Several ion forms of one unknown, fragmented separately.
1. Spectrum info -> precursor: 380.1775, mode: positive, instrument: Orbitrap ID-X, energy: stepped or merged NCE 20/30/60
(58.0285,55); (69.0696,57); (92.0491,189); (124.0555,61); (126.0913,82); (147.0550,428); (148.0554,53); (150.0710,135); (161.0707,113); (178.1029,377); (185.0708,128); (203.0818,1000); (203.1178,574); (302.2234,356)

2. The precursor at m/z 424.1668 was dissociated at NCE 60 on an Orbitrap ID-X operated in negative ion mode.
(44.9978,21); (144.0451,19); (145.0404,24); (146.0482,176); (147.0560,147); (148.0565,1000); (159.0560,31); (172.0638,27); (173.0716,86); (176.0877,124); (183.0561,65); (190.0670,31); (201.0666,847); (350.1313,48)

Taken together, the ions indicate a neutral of 379.1702 from 380.1775 as [M+H]+, 379.1686 from 424.1668 as [M+HCOO]-.
1. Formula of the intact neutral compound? C22H22FN3O2
2. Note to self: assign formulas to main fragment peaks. from the [M+H]+ precursor, 203.0818 C11H11N2O2+, 178.1029 C11H13FN+, 150.0710 C9H9FN+, 147.0550 C8H7N2O+, 92.0491 C6H6N+
3. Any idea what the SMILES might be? O=C(CCCc1ccc2[nH]c(=O)[nH]c2c1)N1CC2(CCC2)c2c(F)cccc21
